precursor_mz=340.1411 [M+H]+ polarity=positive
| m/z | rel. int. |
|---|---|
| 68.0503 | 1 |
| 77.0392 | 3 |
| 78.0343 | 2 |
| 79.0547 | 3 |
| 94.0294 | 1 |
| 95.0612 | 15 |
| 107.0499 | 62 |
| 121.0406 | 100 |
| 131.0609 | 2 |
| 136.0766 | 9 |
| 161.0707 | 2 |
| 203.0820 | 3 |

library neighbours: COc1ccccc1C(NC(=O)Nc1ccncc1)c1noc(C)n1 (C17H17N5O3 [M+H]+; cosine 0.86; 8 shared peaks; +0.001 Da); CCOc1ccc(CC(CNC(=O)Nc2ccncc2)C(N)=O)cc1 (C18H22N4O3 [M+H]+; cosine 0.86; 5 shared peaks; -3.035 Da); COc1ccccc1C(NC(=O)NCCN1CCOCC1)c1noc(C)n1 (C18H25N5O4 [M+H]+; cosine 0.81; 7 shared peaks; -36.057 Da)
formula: C17H17N5O3
fragments: 203.0820 C11H11N2O2+, 136.0766 C8H10NO+, 121.0406 C6H5N2O+, 107.0499 C7H7O+, 95.0612 C5H7N2+
smiles: O=C(Nc1cccnc1)NC(c1noc(C)n1)c1ccccc1OC
name: 3-[(2-methoxyphenyl)(5-methyl-1,2,4-oxadiazol-3-yl)methyl]-1-(pyridin-3-yl)urea
instrument: Bruker timsTOF Pro 2
collision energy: 40 eV
ccs: 184.3
